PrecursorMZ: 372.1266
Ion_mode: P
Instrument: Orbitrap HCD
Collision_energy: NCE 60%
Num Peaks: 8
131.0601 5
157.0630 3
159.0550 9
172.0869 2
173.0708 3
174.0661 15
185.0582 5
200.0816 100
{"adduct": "[M+H]+", "formula": "C18H15F2N5O2", "groups": "urea, benzene ring, pyridine, aryl fluoride", "smiles": "O=C(NCCn1nc(-c2cccnc2)ccc1=O)Nc1ccc(F)cc1F"}
